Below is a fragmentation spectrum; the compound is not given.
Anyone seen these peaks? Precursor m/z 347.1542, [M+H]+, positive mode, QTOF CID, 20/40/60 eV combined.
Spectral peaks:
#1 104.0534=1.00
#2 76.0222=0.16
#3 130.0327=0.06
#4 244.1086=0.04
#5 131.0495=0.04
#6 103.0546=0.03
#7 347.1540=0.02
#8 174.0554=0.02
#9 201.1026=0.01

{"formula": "C17H22N4O2S", "smiles": "CCc1noc(-c2ccc(CCNC(=O)N3CCSCC3)cc2)n1"}
